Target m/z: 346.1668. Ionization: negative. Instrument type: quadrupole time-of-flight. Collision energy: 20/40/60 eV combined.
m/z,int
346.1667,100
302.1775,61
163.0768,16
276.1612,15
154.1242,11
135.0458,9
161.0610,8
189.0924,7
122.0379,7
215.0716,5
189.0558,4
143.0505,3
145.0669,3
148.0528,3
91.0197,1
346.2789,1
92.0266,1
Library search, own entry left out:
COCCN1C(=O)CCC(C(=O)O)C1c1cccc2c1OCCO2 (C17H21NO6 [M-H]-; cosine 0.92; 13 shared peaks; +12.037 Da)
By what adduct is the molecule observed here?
[M-H]-
Which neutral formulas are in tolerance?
C11H27ClFN5O4 (+1.5 ppm), C19H25NO5 (+2.3 ppm), C14H26ClN5O3 (+4.8 ppm), C13H26N5O4P (+5.3 ppm); 39 CHNOPSFCl formulas within 10 ppm
What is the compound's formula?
C19H25NO5
From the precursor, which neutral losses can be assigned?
CO2 (carbon dioxide) to 302.1775
Inferred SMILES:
CC(C)(C)CN1C(=O)CCC(C(=O)O)C1c1cccc2c1OCCO2
